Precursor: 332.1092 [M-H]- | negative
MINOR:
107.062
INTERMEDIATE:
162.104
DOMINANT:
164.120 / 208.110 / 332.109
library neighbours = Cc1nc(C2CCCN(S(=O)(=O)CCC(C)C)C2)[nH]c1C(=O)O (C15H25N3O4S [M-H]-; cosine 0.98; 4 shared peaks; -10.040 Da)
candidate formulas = C21H16FNO2 (-0.1 ppm), C13H20FN3O4S (+1.9 ppm), C12H19N3O8 (-2.2 ppm), C19H15F4N (+7.2 ppm), C9H22ClFN5O3P (+9.6 ppm); 66 CHNOPSFCl formulas within 10 ppm
formula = C13H20FN3O4S
precursor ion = C13H19FN3O4S-
fragments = 208.110 C10H14N3O2-; 164.120 C9H14N3-; 162.104 C9H12N3-
smiles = Cc1nc(C2CCCN(S(=O)(=O)CCCF)C2)[nH]c1C(=O)O
instrument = Bruker timsTOF Pro 2
collision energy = 20/40/60 eV combined
ccs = 167.3
